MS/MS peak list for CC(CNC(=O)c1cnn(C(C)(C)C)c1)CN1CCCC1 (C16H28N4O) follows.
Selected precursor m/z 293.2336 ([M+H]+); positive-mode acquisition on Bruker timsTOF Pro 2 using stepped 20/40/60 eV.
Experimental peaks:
S (> 30 %) at m/z 95.0243 [C4H3N2O+], 166.0981 [C8H12N3O+], 293.2344 [C16H29N4O+].
M (5–30 %) at m/z 124.0510 [C5H6N3O+], 222.1606 [C12H20N3O+].
W (≤ 5 %) at m/z 84.0811 [C5H10N+], 126.1283 [C8H16N+], 151.0867 [C8H11N2O+].
